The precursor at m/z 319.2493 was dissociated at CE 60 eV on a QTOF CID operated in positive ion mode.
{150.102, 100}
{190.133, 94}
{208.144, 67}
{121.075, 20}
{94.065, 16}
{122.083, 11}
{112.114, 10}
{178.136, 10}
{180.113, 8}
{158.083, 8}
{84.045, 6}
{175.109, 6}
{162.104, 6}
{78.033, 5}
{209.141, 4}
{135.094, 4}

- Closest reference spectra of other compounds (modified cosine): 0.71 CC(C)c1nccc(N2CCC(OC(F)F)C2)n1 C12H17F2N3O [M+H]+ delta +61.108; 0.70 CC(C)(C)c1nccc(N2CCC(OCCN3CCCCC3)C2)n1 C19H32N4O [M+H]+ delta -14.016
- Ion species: [M+H]+
- Elemental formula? C18H30N4O
- Enter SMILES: n1c(C)cc(N2CCC(OCCN3CCCCC3)C2)nc1CC
